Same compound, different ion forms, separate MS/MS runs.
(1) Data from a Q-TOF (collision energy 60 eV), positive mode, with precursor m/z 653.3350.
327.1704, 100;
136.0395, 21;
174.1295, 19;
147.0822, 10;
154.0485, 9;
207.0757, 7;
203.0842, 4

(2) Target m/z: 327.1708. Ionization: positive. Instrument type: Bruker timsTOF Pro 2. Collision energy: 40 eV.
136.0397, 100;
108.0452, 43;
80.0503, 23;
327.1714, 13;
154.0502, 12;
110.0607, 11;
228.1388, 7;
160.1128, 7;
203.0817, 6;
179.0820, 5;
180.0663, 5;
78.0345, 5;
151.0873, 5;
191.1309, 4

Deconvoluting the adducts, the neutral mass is 326.1639 from 653.3350 as [2M+H]+, 326.1635 from 327.1708 as [M+H]+.
- Chemical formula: C19H22N2O3
- Which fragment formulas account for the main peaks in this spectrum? from the [2M+H]+ precursor, 327.1704 C19H23N2O3+, 207.0757 C10H11N2O3+, 174.1295 C12H16N+, 147.0822 C10H11O+, 136.0395 C7H6NO2+
- What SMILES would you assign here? CCc1ccc(C2CN(C(=O)c3ccn(C)c(=O)c3)CCO2)cc1
- Which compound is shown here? 4-[2-(4-ethylphenyl)morpholine-4-carbonyl]-1-methyl-1,2-dihydropyridin-2-one
